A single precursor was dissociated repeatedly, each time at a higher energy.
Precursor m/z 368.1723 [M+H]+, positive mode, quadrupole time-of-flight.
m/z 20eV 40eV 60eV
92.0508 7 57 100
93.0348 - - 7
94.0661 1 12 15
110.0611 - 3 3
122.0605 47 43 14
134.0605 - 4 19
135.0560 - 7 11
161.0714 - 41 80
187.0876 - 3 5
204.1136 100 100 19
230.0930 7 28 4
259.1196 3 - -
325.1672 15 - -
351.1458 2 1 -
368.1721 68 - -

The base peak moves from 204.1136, C11H14N3O+, at the lowest energy to 92.0508, C6H6N+, at the highest.
1. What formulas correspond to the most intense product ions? 230.0930 C12H12N3O2+, 204.1136 C11H14N3O+, 161.0714 C9H9N2O+, 135.0560 C7H7N2O+, 122.0605 C7H8NO+, 94.0661 C6H8N+, 92.0508 C6H6N+
2. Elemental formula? C19H21N5O3
3. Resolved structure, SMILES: COc1ncccc1CNC(=O)N1CCN(c2nc3ccccc3o2)CC1
4. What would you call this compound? 4-(1,3-benzoxazol-2-yl)-N-[(2-methoxypyridin-3-yl)methyl]piperazine-1-carboxamide
